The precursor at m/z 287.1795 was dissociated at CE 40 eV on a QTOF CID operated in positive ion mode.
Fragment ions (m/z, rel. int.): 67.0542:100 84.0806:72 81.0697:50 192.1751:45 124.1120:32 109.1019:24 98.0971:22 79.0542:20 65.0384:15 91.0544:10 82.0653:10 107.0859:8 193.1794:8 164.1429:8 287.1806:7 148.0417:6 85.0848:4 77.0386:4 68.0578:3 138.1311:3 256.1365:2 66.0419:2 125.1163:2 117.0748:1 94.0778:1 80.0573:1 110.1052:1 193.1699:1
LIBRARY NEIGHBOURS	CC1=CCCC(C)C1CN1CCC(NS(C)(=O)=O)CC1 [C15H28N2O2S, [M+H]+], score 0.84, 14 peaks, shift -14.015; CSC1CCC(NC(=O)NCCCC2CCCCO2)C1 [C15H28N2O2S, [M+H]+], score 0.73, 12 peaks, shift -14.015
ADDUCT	[M+H]+
FORMULA	C14H26N2O2S
SMILES	CNS(=O)(=O)C1CCN(CC2CC3(CCC3)C2)CC1
